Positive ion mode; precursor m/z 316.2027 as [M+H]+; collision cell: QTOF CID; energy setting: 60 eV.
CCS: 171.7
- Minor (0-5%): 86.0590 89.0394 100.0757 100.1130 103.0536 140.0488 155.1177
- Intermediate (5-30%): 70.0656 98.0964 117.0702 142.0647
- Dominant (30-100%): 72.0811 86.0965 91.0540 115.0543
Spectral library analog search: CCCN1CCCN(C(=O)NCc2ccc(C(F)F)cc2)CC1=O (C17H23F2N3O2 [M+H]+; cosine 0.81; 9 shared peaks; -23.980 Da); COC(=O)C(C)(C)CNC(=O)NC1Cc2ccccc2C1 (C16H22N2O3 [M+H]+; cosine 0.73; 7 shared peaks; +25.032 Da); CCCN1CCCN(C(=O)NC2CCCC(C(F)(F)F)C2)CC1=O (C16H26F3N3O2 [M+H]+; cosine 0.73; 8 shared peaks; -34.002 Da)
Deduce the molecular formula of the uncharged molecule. C18H25N3O2
What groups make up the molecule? lactam; urea; benzene ring
Which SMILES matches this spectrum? CCCN1CCCN(C(=O)NCC2Cc3ccccc32)CC1=O
